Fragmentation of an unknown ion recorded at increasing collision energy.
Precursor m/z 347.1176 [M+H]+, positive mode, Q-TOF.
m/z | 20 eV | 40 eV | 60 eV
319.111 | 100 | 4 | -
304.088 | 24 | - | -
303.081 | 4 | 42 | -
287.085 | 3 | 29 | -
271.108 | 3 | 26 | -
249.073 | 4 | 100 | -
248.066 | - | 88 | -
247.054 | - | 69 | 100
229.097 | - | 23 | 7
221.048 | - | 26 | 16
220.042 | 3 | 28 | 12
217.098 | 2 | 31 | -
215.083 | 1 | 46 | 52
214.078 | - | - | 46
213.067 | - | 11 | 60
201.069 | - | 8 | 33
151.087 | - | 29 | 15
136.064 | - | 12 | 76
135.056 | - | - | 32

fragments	247.054 C12H11N2O2S+; 221.048 C9H9N4OS+; 217.098 C12H13N2O2+; 215.083 C12H11N2O2+; 213.067 C12H9N2O2+; 151.087 C8H11N2O+; 136.064 C7H8N2O+; 135.056 C7H7N2O+
formula	C16H18N4O3S
smiles	CCc1nnsc1C(=O)Nc1ccc(N2CCCC2=O)c(OC)c1
